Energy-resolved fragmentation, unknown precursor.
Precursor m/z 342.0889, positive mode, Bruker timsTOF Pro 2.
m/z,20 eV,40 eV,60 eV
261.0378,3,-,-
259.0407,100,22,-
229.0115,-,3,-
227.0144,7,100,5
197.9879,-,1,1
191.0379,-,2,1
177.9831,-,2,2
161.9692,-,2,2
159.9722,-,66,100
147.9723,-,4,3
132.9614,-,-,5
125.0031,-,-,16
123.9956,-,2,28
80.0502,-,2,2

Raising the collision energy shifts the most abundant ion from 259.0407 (C11H13Cl2N2O+) to 159.9722 (C6H4Cl2N+).
{"adduct": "[M+H]+", "fragments": "259.0407 C11H13Cl2N2O+; 227.0144 C10H9Cl2N2+; 159.9722 C6H4Cl2N+; 123.9956 C6H3ClN+", "formula": "C14H17Cl2N5O", "smiles": "c1nnc(C2CC(OC)CN2Cc2ncc(Cl)cc2Cl)n1C", "name": "3,5-dichloro-2-{[(2S,4R)-4-methoxy-2-(4-methyl-4H-1,2,4-triazol-3-yl)pyrrolidin-1-yl]methyl}pyridine"}
